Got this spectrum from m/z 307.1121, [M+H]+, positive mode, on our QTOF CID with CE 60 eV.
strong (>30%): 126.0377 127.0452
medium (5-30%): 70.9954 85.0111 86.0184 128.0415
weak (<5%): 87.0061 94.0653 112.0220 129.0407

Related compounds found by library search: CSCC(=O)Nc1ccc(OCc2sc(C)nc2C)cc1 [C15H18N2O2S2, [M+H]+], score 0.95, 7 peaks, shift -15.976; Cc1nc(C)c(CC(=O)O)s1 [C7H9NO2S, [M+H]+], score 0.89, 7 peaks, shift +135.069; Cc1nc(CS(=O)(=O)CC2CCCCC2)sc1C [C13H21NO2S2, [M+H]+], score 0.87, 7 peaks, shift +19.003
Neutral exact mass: 306.1038
Q: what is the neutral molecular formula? C15H18N2O3S
Proposed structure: COCC(=O)Nc1ccc(OCc2sc(C)nc2C)cc1
